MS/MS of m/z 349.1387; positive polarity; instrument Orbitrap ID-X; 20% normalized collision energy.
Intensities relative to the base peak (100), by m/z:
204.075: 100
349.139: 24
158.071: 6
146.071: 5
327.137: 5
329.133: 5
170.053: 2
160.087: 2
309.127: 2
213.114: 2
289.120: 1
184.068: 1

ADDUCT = [M+H]+
FORMULA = C16H15F3N6
SMILES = FC(F)(F)c1cc2n(n1)CCN(Cc1nncn1-c1ccccc1)C2
